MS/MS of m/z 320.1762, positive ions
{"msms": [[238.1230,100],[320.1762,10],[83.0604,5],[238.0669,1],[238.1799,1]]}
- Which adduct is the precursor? [M+H]+
- Formula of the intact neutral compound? C20H21N3O
- Exercise: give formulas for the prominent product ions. 238.1230 C16H16NO+; 83.0604 C4H7N2+
- Chemical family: Diphenylmethanes
- Inferred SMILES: Cc1nccn1CCC(C(N)=O)(c1ccccc1)c1ccccc1
- Substance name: Imidafenacin
- Instrument: Orbitrap ID-X
- Which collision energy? 15% (normalized)
